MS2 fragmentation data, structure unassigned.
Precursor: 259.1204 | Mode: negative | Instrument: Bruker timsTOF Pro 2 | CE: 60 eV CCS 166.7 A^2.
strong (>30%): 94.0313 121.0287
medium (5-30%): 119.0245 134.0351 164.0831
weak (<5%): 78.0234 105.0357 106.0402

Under [M-H]-, neutral M equals 259.1204 + 1.0073 = 260.1277 Da.
Q: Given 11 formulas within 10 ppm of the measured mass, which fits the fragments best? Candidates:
C13H16N4O2 +1.3 ppm, 100%
C8H19F3N4S -2.2 ppm, 90%
C10H17FN4O3 -3.0 ppm, 88%
C8H17ClN8 +4.6 ppm, 88%
C11H21N2O3P -5.0 ppm, 88%
Assigning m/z 119.0245 as C6H3N2O- works for C13H16N4O2; the same peak has no subformula in C8H19F3N4S.
Selected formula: C13H16N4O2 (error +1.3 ppm, RDBE 8).
How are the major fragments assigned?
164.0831 C8H10N3O-, loss of C5H5NO
134.0351 C6H4N3O-, loss of C7H11NO
119.0245 C6H3N2O-, loss of C7H12N2O
94.0313 C5H4NO-, loss of C8H11N3O
Identity: N-(3-butyl-1H-pyrazol-5-yl)-5-hydroxypyridine-3-carboxamide, C13H16N4O2, structure N(C(=O)c1cncc(O)c1)c1cc(CCCC)n[nH]1.
